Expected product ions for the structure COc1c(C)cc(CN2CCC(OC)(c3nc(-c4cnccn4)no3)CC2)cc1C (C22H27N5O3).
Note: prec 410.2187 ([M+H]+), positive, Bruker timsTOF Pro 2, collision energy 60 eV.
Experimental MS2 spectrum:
77.0392 3
79.0547 3
91.0547 7
103.0547 3
105.0704 20
119.0867 2
133.0655 8
134.0733 14
149.0967 100
